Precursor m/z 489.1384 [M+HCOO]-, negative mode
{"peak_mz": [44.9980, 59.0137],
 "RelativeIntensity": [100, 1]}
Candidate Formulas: C24H25FO5S (-1.1 ppm), C20H19ClF2N8 (+2.9 ppm), C21H26F2O6S (-3.6 ppm); 140 CHNOPSFCl formulas within 5 ppm
Formula: C24H25FO5S
Rdbe: 12
Class: Carbohydrates and carbohydrate conjugates
Name: Canagliflozin
Smiles: Cc1ccc(C2OC(CO)C(O)C(O)C2O)cc1Cc1ccc(-c2ccc(F)cc2)s1
Instrument: Orbitrap ID-X
Collision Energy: NCE 60%
